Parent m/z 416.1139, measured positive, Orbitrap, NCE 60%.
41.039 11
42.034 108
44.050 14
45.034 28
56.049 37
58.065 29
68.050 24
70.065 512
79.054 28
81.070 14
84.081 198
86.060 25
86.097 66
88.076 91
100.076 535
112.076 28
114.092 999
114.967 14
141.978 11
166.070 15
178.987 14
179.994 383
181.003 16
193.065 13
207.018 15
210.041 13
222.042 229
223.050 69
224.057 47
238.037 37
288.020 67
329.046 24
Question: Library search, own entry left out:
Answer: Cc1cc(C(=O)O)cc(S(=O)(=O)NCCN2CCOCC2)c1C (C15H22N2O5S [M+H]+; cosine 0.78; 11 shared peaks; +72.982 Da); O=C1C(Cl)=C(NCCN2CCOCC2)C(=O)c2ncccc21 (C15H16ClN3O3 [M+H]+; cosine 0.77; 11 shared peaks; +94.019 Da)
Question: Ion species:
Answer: [M+H]+
Question: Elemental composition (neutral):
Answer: C17H25N3O3S3
Question: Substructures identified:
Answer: tertiary amine, sulfonamide, morpholine, thiophene, thiazole
Question: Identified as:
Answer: 4-[4-(2-METHYLPROPYL)-1,3-THIAZOL-2-YL]-N-[2-(MORPHOLIN-4-YL)ETHYL]THIOPHENE-2-SULFONAMIDE
Question: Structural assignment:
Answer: CC(C)Cc1csc(-c2csc(S(=O)(=O)NCCN3CCOCC3)c2)n1
